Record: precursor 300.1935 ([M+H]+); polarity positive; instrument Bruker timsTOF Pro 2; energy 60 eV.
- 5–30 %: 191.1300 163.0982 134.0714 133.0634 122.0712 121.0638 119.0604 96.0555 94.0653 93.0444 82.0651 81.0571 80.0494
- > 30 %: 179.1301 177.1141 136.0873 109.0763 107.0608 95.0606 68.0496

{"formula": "C15H21N7", "smiles": "C1Cn2c(nnc2C2CC2)CN1c1nc(C)cc(N(C)C)n1"}
